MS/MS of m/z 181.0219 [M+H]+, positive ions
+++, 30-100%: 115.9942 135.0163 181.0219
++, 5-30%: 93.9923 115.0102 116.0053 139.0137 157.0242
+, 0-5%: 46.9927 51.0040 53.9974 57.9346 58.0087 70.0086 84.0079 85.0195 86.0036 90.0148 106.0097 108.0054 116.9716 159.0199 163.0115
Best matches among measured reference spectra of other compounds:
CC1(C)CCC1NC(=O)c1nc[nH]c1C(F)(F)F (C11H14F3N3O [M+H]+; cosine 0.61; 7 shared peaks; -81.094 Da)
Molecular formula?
C5H3F3N2O2
Molecular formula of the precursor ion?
C5H4F3N2O2+
Neutral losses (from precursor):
CH2O2 (formic acid (or H2O + CO)) to 135.0163
SMILES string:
O=C(O)c1nc[nH]c1C(F)(F)F
Instrument:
Orbitrap ID-X, MSn scans merged into one pseudo-MS2
Energy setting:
NCE 20/40/60 merged
